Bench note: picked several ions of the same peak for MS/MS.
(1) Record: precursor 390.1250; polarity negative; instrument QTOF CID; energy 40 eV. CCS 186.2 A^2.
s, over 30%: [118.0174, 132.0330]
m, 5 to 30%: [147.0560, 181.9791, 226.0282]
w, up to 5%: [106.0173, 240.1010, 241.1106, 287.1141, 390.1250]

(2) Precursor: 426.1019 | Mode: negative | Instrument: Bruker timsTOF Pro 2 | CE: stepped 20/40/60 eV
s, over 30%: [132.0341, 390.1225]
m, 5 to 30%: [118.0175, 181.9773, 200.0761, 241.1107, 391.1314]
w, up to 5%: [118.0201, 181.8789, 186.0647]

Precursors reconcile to 391.1323 from 390.1250 as [M-H]-; 391.1325 from 426.1019 as [M+Cl]-.
- Chemical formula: C17H21N5O4S
- For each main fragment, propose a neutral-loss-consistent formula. from the [M+Cl]- precursor, 391.1314 C17H21N5O4S-; 390.1225 C17H20N5O4S-
- Inferred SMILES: c1c(S(=O)(=O)NC2CCCOC2c2cnn(C)c2)cnc2onc(CC)c12
